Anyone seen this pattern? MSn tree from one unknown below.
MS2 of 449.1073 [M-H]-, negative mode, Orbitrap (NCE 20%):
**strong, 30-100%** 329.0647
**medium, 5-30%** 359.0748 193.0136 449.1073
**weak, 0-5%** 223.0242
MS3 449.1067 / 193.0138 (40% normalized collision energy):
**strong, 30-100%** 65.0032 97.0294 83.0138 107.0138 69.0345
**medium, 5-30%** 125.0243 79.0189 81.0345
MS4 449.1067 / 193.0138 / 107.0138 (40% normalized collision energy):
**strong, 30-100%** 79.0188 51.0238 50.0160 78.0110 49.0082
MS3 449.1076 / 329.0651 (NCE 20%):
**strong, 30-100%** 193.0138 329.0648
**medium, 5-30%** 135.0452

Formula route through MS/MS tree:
C21H21O11-, minus C12H16O6 gives C9H5O5-, minus C3H2O3 gives C6H3O2-
C21H21O11-, minus C4H8O4 gives C17H13O7-
Q: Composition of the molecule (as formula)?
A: C21H22O11
Q: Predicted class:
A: Flavonoids / Flavonoid glycosides
Q: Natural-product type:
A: Shikimates and Phenylpropanoids; Flavonoids; Flavanones
Q: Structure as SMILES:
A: O=C1CC(c2ccc(O)c(O)c2)Oc2cc(O)c(C3OC(CO)C(O)C(O)C3O)c(O)c21
Q: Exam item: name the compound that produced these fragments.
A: 2-(3,4-dihydroxyphenyl)-5,7-dihydroxy-6-[3,4,5-trihydroxy-6-(hydroxymethyl)oxan-2-yl]-2,3-dihydrochromen-4-one
